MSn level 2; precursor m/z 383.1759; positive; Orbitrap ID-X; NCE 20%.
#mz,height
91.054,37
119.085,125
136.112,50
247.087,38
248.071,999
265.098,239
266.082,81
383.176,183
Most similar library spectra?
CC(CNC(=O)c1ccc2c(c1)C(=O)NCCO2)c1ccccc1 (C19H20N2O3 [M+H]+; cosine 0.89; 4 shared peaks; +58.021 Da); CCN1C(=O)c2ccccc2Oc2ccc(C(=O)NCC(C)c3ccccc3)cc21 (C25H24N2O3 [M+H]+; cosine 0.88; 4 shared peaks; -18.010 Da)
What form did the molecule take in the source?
[M+H]+
Exact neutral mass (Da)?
382.1681
What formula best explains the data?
C25H22N2O2
Major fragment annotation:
265.098 C16H13N2O2+; 248.071 C16H10NO2+; 247.087 C16H11N2O+; 136.112 C9H14N+; 119.085 C9H11+; 91.054 C7H7+
Which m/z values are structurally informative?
91.054 = benzyl/tropylium
Any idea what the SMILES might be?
CCC(NC(=O)c1c(O)c(-c2ccccc2)nc2ccccc12)c1ccccc1
